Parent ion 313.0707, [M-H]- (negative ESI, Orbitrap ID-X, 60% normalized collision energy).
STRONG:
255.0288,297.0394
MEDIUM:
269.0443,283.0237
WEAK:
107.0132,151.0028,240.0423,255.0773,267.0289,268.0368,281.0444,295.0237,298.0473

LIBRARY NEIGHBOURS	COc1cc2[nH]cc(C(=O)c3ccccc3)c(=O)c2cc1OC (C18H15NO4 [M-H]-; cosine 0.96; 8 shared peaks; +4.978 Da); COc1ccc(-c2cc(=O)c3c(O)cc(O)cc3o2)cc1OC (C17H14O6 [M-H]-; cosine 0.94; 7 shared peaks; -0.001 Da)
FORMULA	C17H14O6
NP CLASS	Shikimates and Phenylpropanoids > Flavonoids
NAME	Velutin
SMILES	COc1cc(O)c2c(=O)cc(-c3ccc(O)c(OC)c3)oc2c1
REPORTED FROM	Lethedon tannensis, Artemisia gmelinii, among others
